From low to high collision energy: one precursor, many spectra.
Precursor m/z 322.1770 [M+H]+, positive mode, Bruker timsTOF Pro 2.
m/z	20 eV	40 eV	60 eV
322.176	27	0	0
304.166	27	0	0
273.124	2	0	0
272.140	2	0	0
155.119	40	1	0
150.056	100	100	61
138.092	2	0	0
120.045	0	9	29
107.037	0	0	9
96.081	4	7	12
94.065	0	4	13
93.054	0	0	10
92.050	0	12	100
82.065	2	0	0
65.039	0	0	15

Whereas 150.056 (C8H8NO2+) is the most intense fragment under gentle conditions, 92.050 (C6H6N+) prevails under harsh ones.
Which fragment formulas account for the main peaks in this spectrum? 304.166 C16H22N3O3+; 155.119 C8H15N2O+; 150.056 C8H8NO2+; 120.045 C7H6NO+; 96.081 C6H10N+; 94.065 C6H8N+; 92.050 C6H6N+; 65.039 C5H5+
Top-ranked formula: C16H23N3O4
Proposed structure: CNC(=O)CC1(O)CCCN(C(=O)c2ccc(C)nc2OC)C1
